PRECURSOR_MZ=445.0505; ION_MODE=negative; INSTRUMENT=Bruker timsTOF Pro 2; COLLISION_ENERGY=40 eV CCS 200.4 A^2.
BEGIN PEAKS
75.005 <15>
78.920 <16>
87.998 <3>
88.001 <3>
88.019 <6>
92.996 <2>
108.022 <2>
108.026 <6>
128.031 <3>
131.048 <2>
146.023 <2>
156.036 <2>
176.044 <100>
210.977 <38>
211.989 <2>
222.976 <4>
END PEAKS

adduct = [M-H]-
formula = C17H18BrF3N4O2
precursor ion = C17H17BrF3N4O2-
fragments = 222.976 C10H8BrO-, 176.044 C6H5F3N3-, 78.920 Br-
rdbe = 9
groups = amide, alcohol, benzene ring, trifluoromethyl, aryl bromide
smiles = O=C(NCC(CO)Cc1ccc(Br)cc1)c1nnn(C2CC2)c1C(F)(F)F
